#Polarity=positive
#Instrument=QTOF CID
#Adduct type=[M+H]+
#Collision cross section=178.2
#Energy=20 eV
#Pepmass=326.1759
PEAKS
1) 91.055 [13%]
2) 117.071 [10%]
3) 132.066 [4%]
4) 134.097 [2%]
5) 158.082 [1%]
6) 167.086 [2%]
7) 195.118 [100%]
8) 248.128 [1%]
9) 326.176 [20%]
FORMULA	C20H23NO3
SMILES	CC(NC(=O)C1COCCO1)C(c1ccccc1)c1ccccc1
